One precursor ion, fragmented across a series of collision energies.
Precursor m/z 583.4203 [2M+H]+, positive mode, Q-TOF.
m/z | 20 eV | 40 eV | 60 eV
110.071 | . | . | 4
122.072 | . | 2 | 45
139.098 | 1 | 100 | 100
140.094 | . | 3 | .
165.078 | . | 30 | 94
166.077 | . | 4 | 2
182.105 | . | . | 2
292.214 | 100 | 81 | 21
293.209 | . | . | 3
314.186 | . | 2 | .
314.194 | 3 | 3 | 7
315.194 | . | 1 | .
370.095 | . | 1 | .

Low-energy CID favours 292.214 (C15H26N5O+), whereas high-energy CID favours 139.098 (C6H11N4+).
formula: C15H25N5O
smiles: CC(C)CC1(CNC(=O)NCc2nnc3n2CCC3)CC1
